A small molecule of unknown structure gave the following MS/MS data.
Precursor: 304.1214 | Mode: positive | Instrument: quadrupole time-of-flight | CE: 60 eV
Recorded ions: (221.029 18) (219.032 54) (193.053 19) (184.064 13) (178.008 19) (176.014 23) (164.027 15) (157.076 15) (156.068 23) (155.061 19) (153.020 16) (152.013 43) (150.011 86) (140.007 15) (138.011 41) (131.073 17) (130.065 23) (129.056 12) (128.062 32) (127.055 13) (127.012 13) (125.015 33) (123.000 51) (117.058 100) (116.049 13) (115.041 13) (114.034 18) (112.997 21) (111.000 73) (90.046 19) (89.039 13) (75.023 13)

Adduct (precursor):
[M+H]+
Best-fit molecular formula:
C16H18ClN3O
SMILES:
Cc1nn(-c2ccc(Cl)cc2)cc1C(=O)NC1CCCC1
Any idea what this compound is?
1-(4-chlorophenyl)-N-cyclopentyl-3-methyl-1H-pyrazole-4-carboxamide
